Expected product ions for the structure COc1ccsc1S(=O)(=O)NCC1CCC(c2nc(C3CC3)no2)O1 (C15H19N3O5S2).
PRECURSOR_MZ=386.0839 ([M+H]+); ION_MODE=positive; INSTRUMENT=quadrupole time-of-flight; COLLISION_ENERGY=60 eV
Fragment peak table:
80.050(14) / 81.034(4) / 82.066(23) / 82.996(5) / 85.011(63) / 85.983(21) / 93.034(6) / 101.006(100) / 110.061(6) / 124.088(4) / 129.002(44) / 176.969(17)
